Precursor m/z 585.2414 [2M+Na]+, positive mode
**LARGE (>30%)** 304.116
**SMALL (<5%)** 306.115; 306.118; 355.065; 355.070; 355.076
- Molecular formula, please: C14H19NO5
- Instrument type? Bruker timsTOF Pro 2
- Which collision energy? 20 eV
- Collision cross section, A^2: 223.0
